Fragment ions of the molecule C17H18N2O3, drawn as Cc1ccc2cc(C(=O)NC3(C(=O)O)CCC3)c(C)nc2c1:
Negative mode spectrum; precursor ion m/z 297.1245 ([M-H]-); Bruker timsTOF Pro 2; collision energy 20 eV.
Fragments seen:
Abundant, above 30% of base peak: 297.124, 253.134, 225.103, 156.082. Less abundant, 5-30%: 269.093, 210.079.
Ion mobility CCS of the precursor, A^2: 180.7
